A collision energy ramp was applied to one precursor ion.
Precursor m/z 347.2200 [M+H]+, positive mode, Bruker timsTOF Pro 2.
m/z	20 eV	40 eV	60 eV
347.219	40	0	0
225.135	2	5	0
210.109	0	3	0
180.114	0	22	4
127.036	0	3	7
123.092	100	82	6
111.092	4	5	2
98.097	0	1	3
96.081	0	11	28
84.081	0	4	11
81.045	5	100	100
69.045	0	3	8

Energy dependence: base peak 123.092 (C7H11N2+) at low CE -> 81.045 (C4H5N2+) at high CE.
Exercise: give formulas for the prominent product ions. 180.114 C9H14N3O+, 123.092 C7H11N2+, 96.081 C6H10N+, 84.081 C5H10N+, 81.045 C4H5N2+
Molecular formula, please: C17H26N6O2
SMILES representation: Cc1noc(CN2CCCCC(NCc3cncn3C(C)C)C2=O)n1
